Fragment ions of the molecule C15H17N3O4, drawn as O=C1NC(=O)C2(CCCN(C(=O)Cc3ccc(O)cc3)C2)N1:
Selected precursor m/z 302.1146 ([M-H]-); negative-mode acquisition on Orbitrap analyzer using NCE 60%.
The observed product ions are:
41.9981(71) <CNO->
95.0496(2) <C6H7O->
99.0194(20) <C3H3N2O2->
123.0446(12) <C7H7O2->
123.0558(3) <C6H7N2O->
125.0714(3) <C6H9N2O->
168.0771(100) <C7H10N3O2->
